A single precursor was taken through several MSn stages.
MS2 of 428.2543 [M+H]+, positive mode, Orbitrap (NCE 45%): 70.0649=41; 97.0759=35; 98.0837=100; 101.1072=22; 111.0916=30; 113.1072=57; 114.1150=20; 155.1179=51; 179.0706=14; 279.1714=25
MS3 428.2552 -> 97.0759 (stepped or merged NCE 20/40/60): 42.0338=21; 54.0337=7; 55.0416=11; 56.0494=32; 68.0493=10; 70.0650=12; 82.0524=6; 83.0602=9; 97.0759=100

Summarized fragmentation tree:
C24H34N3O4+ -(C19H25NO4)-> C5H9N2+
Formula: C24H33N3O4
Class: Phenol ethers / Anisoles
Name: ranolazine
Smiles: COc1ccccc1OCC(O)CN1CCN(CC(=O)Nc2c(C)cccc2C)CC1
